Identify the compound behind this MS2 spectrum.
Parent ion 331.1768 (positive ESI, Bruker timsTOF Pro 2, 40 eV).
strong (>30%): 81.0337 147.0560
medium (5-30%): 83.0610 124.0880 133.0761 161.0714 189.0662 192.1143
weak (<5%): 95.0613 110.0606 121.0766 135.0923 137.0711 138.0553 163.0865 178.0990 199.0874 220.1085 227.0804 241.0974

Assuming [M+H]+, what neutral mass results? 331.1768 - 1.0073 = 330.1695 Da.
Searched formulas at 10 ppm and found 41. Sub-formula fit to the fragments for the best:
C17H22N4O3 +1.0 ppm, 100%
C10H22N10OS -1.1 ppm, 99%
C11H23N8O2P +4.1 ppm, 92%
C10H19FN10O2 +5.7 ppm, 92%
C13H18N10O +9.1 ppm, 99%
Chosen: C17H22N4O3. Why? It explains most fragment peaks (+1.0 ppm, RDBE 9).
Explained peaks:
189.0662 C10H9N2O2+, loss of C7H14N2O
161.0714 C9H9N2O+, loss of C8H14N2O2
147.0560 C8H7N2O+, loss of C9H16N2O2
133.0761 C8H9N2+, loss of C9H14N2O3
124.0880 C6H10N3+, loss of C11H13NO3
83.0610 C4H7N2+, loss of C13H16N2O3
81.0337 C5H5O+, loss of C12H18N4O2
Here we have (2S,3S)-N-[(furan-2-yl)methyl]-N,1-dimethyl-2-(1-methyl-1H-pyrazol-5-yl)-6-oxopiperidine-3-carboxamide, C17H22N4O3, whose SMILES is CN(Cc1ccco1)C(=O)C1CCC(=O)N(C)C1c1ccnn1C.
